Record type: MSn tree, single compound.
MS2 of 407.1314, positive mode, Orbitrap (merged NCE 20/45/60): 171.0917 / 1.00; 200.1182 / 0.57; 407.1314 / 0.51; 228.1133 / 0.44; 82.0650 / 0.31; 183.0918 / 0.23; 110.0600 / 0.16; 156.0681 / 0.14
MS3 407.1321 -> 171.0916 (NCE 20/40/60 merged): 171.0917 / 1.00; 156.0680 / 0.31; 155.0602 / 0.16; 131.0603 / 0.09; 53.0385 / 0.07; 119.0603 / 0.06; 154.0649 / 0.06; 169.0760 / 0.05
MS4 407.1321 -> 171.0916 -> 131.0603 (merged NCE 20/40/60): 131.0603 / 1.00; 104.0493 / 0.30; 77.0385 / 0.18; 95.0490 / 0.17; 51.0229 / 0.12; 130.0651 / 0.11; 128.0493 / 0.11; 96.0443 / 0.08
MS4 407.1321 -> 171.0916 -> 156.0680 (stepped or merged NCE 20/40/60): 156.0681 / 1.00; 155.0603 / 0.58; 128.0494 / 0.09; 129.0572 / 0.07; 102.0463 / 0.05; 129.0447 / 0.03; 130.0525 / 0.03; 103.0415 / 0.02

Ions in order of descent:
C22H17F2N4O2+ -(C11H6F2N2O2)-> C11H11N2+ -(C3H4)-> C8H7N2+
C22H17F2N4O2+ -(C11H6F2N2O2)-> C11H11N2+ -(CH3)-> C10H8N2+
adduct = [M+H]+
formula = C22H16F2N4O2
smiles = C#Cc1cc(F)c(NC(=O)C(=O)N2CC=C(c3c[nH]c4ncccc34)CC2)c(F)c1
